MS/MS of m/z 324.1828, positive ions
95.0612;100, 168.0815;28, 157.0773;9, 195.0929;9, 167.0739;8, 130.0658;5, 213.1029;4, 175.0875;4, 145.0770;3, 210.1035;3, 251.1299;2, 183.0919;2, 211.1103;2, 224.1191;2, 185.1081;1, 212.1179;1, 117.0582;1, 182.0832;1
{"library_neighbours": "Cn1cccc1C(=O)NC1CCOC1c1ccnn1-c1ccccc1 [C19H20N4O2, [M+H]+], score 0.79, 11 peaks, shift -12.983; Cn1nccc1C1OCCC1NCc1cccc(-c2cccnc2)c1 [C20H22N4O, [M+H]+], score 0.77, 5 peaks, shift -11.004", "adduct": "[M+H]+", "formula": "C18H21N5O", "precursor_ion": "C18H22N5O+", "fragments": "195.0929 C13H11N2+; 168.0815 C12H10N+; 167.0739 C12H9N+; 157.0773 C10H9N2+; 95.0612 C5H7N2+", "smiles": "n1ccc(C2OCCC2NCc2ccn(C)n2)n1-c1ccccc1", "instrument": "Bruker timsTOF Pro 2", "collision_energy": "40 eV", "ccs": "175.2"}
